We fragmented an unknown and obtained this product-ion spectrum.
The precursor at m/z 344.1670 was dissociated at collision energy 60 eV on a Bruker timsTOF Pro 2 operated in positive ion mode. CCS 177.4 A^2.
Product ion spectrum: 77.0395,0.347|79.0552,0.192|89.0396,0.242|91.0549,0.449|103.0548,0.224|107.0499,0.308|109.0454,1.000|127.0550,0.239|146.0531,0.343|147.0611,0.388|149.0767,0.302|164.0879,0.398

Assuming [M+H]+, subtracting the adduct gives 344.1670 - 1.0073 = 343.1597 Da for the neutral.
Note: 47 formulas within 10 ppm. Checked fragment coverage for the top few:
C20H22FNO3 +3.9 ppm, 100%
C15H20F3N5O -6.6 ppm, 100%
C13H19F2N7O2 +8.4 ppm, 100%
The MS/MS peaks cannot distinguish C20H22FNO3 from C15H20F3N5O. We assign C20H22FNO3 (+3.9 ppm error, RDBE 10).
Assign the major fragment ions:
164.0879 C10H11FN+, loss of C10H12O3
149.0767 C10H10F+, loss of C10H13NO3
147.0611 C10H8F+, loss of C10H15NO3
146.0531 C10H7F+, loss of C10H16NO3
109.0454 C7H6F+, loss of C13H17NO3; fluorobenzyl
Explained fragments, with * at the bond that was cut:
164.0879 *N1CCCC1c1cccc(F)c1
149.0767 *CCCC(*)c1cccc(F)c1
147.0611 *CCCC(*)c1cccc(F)c1
109.0454 *C(*)c1cccc(F)c1
Name: 1-[2-(3-fluorophenyl)pyrrolidin-1-yl]-2-[3-(hydroxymethyl)phenoxy]propan-1-one; Formula: C20H22FNO3; SMILES: C1CC(c2cccc(F)c2)N(C(=O)C(C)Oc2cccc(CO)c2)C1
